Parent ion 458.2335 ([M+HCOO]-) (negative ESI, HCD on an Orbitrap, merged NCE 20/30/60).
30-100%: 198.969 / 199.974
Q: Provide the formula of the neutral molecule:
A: C28H31NO2
